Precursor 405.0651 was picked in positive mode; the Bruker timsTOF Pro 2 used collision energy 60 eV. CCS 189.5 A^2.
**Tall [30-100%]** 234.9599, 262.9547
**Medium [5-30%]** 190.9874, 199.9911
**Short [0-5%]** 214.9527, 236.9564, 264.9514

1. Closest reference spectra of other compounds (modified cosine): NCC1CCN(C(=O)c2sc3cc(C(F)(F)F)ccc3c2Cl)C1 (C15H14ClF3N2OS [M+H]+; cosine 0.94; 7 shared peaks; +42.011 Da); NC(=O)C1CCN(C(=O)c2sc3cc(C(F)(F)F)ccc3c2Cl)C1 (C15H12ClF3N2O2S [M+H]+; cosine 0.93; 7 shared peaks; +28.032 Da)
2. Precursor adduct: [M+H]+
3. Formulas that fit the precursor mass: C17H16ClF3N2O2S (+1.3 ppm), C12H22ClF4O4PS (-5.7 ppm), C10H21ClF3N2O5PS (+7.1 ppm); 254 CHNOPSFCl formulas within 10 ppm
4. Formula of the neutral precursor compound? C17H16ClF3N2O2S
5. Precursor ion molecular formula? C17H17ClF3N2O2S+
6. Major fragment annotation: 262.9547 C10H3ClF3OS+, 234.9599 C9H3ClF3S+
7. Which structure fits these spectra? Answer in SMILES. NC(=O)CC1CCN(C(=O)c2sc3cc(C(F)(F)F)ccc3c2Cl)CC1
